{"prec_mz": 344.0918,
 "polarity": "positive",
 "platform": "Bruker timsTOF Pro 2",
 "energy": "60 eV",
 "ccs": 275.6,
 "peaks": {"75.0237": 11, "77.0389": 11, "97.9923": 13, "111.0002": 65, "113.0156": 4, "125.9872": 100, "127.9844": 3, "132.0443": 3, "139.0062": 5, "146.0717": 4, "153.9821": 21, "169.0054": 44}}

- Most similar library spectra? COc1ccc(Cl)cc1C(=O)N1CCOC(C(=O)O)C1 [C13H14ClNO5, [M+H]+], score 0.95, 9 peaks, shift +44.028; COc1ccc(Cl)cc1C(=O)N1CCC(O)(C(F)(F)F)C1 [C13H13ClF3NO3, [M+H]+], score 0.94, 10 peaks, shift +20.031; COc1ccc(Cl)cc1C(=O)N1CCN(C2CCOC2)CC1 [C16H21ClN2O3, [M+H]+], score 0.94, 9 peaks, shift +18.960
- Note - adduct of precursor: [M+H]+
- Mass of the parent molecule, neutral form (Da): 343.0836
- What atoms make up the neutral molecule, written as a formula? C16H14ClN5O2
- Please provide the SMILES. COc1ccc(Cl)cc1C(=O)Nc1ccc(-n2cnnn2)c(C)c1
